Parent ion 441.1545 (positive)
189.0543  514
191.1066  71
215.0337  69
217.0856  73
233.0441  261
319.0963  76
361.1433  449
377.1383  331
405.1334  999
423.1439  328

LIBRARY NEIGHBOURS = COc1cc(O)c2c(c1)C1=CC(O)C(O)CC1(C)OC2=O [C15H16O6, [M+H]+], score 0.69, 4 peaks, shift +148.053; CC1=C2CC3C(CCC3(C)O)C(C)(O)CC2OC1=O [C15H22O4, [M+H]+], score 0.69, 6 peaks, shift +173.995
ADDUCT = [M+H]+
CANDIDATE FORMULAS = C24H24O8 (+0.2 ppm), C14H21F4N8O2P (+2.5 ppm), C14H31ClFN2O8P (-4.2 ppm); 126 CHNOPSFCl formulas within 5 ppm
FORMULA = C24H24O8
PRECURSOR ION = C24H25O8+
FRAGMENTS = 423.1439 C24H23O7+, 405.1334 C24H21O6+, 377.1383 C23H21O5+, 361.1433 C23H21O4+, 319.0963 C20H15O4+, 233.0441 C12H9O5+, 217.0856 C13H13O3+, 189.0543 C11H9O3+
NP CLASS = Polyketides > Aromatic polyketides
SMILES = CC=C(C)c1cc(OC)c(C)c2c1Oc1c(CO)c(O)cc(C(C)=CC(=O)O)c1C(=O)O2
NAME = Auranticin A
REPORTED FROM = Pycnidiophora aurantiaca
INSTRUMENT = Orbitrap ID-X
COLLISION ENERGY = 20% (normalized)
